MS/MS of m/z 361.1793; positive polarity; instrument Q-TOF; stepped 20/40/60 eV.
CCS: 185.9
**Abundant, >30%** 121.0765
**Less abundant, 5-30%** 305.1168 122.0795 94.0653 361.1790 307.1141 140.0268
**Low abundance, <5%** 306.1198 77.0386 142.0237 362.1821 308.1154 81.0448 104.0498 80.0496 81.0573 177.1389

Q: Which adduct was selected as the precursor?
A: [M+H]+
Q: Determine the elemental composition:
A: C19H25ClN4O
Q: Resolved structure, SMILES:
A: CC(C)(C)n1ncc2c1CCCC2NC(=O)CNc1ccccc1Cl
